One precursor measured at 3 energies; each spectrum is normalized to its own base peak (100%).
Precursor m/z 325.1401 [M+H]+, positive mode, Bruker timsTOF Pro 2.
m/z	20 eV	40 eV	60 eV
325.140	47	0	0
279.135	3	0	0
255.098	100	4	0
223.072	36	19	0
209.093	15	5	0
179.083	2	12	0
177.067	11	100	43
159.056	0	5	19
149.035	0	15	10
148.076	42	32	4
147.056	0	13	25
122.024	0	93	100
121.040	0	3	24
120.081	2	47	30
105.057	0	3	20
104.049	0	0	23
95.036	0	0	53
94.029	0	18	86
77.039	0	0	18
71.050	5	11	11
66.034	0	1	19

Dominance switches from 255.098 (C11H15N2O5+) to 122.024 (C6H4NO2+) across the collision energy range.
Question: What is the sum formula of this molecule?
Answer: C15H20N2O6
Question: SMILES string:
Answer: COCCC(NC(=O)c1ccnc(OC2CCOC2)c1)C(=O)O
Question: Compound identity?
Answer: 4-methoxy-2-{[2-(oxolan-3-yloxy)pyridin-4-yl]formamido}butanoic acid
